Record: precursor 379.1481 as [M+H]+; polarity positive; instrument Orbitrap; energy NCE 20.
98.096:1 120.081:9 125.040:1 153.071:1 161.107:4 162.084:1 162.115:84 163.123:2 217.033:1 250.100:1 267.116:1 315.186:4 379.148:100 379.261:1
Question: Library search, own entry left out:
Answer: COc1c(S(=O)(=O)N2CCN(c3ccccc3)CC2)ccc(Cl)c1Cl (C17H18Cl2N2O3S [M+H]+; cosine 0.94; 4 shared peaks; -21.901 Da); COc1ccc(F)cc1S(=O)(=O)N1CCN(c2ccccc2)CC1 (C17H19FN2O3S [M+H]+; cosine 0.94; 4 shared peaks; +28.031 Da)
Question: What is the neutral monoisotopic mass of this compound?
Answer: 378.1413
Question: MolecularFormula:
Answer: C19H23FN2O3S
Question: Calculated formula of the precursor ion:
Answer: C19H24FN2O3S+
Question: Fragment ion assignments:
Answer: 162.115 C10H14N2+; 161.107 C10H13N2+; 120.081 C8H10N+
Question: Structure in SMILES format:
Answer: O=S(=O)(CCCOc1ccc(F)cc1)N1CCN(c2ccccc2)CC1
